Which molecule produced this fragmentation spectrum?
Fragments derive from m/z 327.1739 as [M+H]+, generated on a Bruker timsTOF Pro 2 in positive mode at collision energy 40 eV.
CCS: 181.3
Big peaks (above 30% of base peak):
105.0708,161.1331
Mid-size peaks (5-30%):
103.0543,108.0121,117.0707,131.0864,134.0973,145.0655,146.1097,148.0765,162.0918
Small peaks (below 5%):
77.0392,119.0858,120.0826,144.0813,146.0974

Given [M+H]+, one obtains M = 327.1739 - 1.0073 = 326.1666 Da.
We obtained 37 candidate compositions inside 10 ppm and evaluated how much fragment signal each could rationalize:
C14H20F2N6O -0.1 ppm, 100%
C16H26N2O3S +0.6 ppm, 100%
C16H24ClFN4 -2.2 ppm, 100%
C17H19FN6 +3.4 ppm, 100%
C14H23FN6S -7.0 ppm, 100%
C16H26N2O3S and C17H19FN6 tie on the fragments. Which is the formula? C16H26N2O3S (+0.6 ppm, RDBE 5).
Fragment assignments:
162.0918 C10H12NO+, loss of C6H15NO2S
161.1331 C12H17+, loss of C4H10N2O3S
148.0765 C9H10NO+, loss of C7H17NO2S
146.1097 C11H14+, loss of C5H13N2O3S
134.0973 C9H12N+, loss of C7H15NO3S
117.0707 C9H9+, loss of C7H18N2O3S
105.0708 C8H9+, loss of C8H18N2O3S
Pieces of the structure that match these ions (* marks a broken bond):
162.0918 *CC(=O)NCCc1ccc(*)cc1
161.1331 *CCc1ccc(C(C)(C)C)cc1
148.0765 *C(=O)NCCc1ccc(*)cc1
146.1097 *Cc1ccc(C(C)(C)C)cc1
Candidate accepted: c1(C(C)(C)C)ccc(CCNC(=O)CS(=O)(=O)N(C)C)cc1, C16H26N2O3S.
